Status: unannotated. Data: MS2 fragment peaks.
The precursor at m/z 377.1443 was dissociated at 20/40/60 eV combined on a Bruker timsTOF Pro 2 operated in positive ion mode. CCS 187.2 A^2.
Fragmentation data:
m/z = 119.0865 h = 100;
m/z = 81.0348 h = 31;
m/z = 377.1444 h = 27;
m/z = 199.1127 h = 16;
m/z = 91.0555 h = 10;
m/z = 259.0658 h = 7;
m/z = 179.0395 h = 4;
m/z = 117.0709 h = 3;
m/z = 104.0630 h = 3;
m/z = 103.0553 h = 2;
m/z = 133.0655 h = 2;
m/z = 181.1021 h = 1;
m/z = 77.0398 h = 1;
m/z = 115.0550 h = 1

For [M+H]+ the neutral molecule weighs 377.1443 - 1.0073 = 376.1370.
Filtering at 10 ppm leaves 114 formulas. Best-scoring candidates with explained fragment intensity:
C22H26Cl2O +2.5 ppm, 100%
C21H20N4OS +3.3 ppm, 100%
C17H20N4O6 -3.4 ppm, 100%
Fragments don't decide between C21H20N4OS and C22H26Cl2O here. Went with C21H20N4OS (+3.3 ppm, RDBE 14).
MS2 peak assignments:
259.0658 C12H11N4OS+, loss of C9H10
179.0395 C7H7N4S+, loss of C14H14O
119.0865 C9H11+, loss of C12H10N4OS
117.0709 C9H9+, loss of C12H12N4OS
91.0555 C7H7+, loss of C14H14N4OS; benzyl/tropylium
81.0348 C5H5O+, loss of C16H16N4S
Name: 2-(5-{[(3,4-dimethylphenyl)methyl]sulfanyl}-4-[(furan-2-yl)methyl]-4H-1,2,4-triazol-3-yl)pyridine; Formula: C21H20N4OS; SMILES: c1(-c2ccccn2)nnc(SCc2ccc(C)c(C)c2)n1Cc1ccco1
